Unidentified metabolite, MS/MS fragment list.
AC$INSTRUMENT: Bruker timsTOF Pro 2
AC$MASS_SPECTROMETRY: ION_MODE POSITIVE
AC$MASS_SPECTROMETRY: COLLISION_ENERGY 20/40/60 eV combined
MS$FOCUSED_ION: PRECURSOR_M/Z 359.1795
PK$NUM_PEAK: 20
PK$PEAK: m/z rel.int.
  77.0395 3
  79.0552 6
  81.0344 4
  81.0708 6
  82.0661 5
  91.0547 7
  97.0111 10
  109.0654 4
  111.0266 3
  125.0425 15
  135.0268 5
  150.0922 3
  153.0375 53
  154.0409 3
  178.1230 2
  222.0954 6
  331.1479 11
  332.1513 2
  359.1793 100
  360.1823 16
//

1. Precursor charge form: [M+H]+
2. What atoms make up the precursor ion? C20H27N2O2S+
3. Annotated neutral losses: C2H4 (ethylene) to 331.1479
4. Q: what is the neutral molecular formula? C20H26N2O2S
5. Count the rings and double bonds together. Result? 9
6. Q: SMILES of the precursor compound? CCc1c(C(=O)N2CC3(C2)CN(C(=O)C2CC24CCC4)C3)csc1C
